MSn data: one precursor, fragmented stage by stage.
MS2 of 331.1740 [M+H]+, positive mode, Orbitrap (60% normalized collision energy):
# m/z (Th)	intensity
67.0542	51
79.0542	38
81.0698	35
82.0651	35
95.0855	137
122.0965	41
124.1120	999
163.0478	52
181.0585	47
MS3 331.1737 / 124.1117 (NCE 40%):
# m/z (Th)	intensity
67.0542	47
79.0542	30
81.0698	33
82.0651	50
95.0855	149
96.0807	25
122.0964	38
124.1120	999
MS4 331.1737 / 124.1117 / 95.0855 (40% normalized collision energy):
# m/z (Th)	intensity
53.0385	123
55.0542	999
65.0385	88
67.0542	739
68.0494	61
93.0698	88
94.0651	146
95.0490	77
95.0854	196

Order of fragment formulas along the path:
C15H22F3N4O+, minus C7H8F3N3O gives C8H14N+, minus CH3N gives C7H11+
1. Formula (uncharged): C15H21F3N4O
2. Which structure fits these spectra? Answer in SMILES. Cn1nc(CNC(=O)C23CCCCC2NCC3)cc1C(F)(F)F
3. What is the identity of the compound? rac-(3aR,7aS)-N-{[1-methyl-5-(trifluoromethyl)-1H-pyrazol-3-yl]methyl}-octahydro-1H-indole-3a-carboxamide
